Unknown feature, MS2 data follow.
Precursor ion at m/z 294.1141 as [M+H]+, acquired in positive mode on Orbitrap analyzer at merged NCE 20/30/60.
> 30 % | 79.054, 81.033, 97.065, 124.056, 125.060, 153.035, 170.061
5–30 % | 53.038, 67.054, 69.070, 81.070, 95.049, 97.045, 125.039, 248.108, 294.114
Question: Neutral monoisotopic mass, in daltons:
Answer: 293.1063
Question: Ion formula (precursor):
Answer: C15H17FNO4+
Question: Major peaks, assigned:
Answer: 248.108 C14H15FNO2+, 170.061 C8H9FNO2+, 153.035 C8H6FO2+, 125.060 C7H9O2+, 124.056 C7H7FN+, 97.065 C6H9O+, 81.033 C5H5O+, 79.054 C6H7+
Question: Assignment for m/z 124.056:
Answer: C7H7FN+
Question: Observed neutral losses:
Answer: CH2O2 (formic acid (or H2O + CO)) to 248.108
Question: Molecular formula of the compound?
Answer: C15H16FNO4
Question: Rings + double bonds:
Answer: 8
Question: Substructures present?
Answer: carboxylic acid, amide, benzene ring, aryl fluoride
Question: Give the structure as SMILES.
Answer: O=C(O)C(NC(=O)C1CC2CCC1O2)c1ccccc1F
